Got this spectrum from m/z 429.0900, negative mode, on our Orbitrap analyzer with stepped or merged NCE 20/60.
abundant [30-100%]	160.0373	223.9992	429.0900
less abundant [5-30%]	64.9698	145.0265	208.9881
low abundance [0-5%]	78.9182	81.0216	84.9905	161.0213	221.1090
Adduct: [M-H]-
Formula: C19H18F4N2O3S
Smiles: c1(S(=O)(=O)NCC2CC(=O)N(Cc3ccc(F)cc3)C2)cccc(C(F)(F)F)c1
